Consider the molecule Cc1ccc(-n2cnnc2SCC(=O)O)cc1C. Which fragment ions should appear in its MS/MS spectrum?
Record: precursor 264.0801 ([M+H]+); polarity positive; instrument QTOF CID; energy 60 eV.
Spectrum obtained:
77.0386 <83> | 79.0543 <59> | 91.0543 <52> | 103.0543 <58> | 105.0702 <100> | 115.0544 <23> | 116.0495 <24> | 117.0576 <20> | 118.0650 <26> | 128.0619 <20> | 130.0654 <35> | 131.0606 <39> | 132.0737 <38> | 142.0654 <20> | 145.0764 <27> | 150.0378 <25> | 159.0924 <20> | 164.0532 <31> | 177.0487 <67> | 204.0594 <47>
Ion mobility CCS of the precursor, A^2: 158.3
